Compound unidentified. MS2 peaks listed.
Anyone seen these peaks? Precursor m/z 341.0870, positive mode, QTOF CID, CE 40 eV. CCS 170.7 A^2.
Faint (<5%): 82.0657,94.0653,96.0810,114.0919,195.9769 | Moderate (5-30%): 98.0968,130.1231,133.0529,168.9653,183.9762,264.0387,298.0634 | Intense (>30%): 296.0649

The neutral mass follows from [M+H]+ as 341.0870 - 1.0073 = 340.0797 Da.
The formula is C15H21BrN2O2 (+3.2 ppm, RDBE 6).
Peak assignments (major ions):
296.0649 C14H19BrNO+, loss of formamide (or NH3 + CO) (CH3NO)
183.9762 C7H7BrN+, loss of C8H15NO2
168.9653 C7H6Br+, loss of C8H16N2O2
133.0529 C8H7NO+, loss of C7H15BrNO
98.0968 C6H12N+, loss of C9H10BrNO2
Suggested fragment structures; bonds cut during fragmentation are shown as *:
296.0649 *C(c1cccc(Br)c1)N1CCC(COC)CC1
168.9653 *C(*)c1cccc(Br)c1
133.0529 *c1cccc(C(*)C(N)=O)c1
98.0968 *CC1CCN(*)CC1
These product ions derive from COCC1CCN(C(C(N)=O)c2cccc(Br)c2)CC1, molecular formula C15H21BrN2O2.
